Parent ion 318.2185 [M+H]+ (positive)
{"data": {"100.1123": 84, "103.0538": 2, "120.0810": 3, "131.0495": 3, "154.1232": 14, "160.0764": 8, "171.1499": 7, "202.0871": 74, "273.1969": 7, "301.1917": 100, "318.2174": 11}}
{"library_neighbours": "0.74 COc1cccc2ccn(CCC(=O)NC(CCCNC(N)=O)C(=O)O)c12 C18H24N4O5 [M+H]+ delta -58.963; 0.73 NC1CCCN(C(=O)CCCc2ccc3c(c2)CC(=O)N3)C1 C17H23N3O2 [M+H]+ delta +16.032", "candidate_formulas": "C11H27N9S (+0.7 ppm), C18H27N3O2 (+2.8 ppm), C17H32ClNO2 (-2.9 ppm), C13H28ClN7 (+5.5 ppm), C13H25F2N7 (-8.6 ppm); 13 CHNOPSFCl formulas within 10 ppm", "formula": "C18H27N3O2", "fragments": "301.1917 C18H25N2O2+, 273.1969 C17H25N2O+, 202.0871 C12H12NO2+, 171.1499 C9H19N2O+, 160.0764 C10H10NO+, 154.1232 C9H16NO+, 131.0495 C9H7O+, 100.1123 C6H14N+", "neutral_losses": "H3N (ammonia) to 301.1917; CH3NO (formamide (or NH3 + CO)) to 273.1969", "smiles": "C(=O)(NCCC(=O)N1CCCC(C)C1)C(C)(N)c1ccccc1", "instrument": "Bruker timsTOF Pro 2", "collision_energy": "20 eV", "ccs": "179.4"}
